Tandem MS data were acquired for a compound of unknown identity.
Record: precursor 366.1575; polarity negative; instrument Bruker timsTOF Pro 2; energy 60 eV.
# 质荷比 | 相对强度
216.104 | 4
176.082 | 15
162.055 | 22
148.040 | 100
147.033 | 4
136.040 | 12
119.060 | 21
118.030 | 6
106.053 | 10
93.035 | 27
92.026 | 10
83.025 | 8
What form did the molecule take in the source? [M-H]-
What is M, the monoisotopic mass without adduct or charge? 367.1644
Which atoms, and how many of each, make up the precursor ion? C19H20N5O3-
Fragmentation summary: 162.055 C9H8NO2-, 148.040 C8H6NO2-, 93.035 C6H5O-
The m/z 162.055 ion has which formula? C9H8NO2-
What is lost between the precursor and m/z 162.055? C10H12N4O
Chemical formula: C19H21N5O3
Degree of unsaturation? 12
What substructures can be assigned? amide; benzene ring; piperidine; pyrazole
Candidate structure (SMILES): Cc1nc(COc2cccc(C(=O)N3CCCCC3c3cn[nH]c3)c2)no1
